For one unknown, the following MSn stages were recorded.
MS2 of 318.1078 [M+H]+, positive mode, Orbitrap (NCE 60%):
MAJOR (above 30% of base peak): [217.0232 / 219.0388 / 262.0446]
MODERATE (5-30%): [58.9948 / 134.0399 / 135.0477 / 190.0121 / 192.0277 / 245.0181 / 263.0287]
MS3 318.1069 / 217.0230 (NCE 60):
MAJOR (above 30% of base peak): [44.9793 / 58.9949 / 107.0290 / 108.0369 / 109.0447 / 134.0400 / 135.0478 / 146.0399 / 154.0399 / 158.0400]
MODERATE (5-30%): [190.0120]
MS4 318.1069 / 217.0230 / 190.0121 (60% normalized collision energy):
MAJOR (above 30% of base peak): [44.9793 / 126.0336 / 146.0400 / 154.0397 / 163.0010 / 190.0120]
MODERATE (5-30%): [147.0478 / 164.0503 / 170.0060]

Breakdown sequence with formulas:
C16H17FN3OS+, minus C5H11NO gives C11H6FN2S+, minus CHN gives C10H5FNS+
1. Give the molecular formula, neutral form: C16H16FN3OS
2. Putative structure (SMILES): CC(C)(C)NC(=O)c1csc2nc(-c3ccc(F)cc3)cn12
